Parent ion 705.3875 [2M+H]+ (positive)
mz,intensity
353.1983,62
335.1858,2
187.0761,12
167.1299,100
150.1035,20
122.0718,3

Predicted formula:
C20H24N4O2
Sum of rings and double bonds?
11
Assigned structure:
Cn1c(CNC(=O)C2CC23CCOc2ccccc23)nnc1C1CCC1
Instrument:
Bruker timsTOF Pro 2
CE:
60 eV
Collision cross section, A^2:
242.1
